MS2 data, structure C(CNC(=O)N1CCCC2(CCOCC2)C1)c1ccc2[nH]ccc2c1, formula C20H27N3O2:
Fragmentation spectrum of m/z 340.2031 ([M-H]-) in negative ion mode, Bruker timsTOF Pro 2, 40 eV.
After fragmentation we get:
minor [<5%]	116.052
moderate [5-30%]	129.059
major [>30%]	130.066; 185.072; 340.204
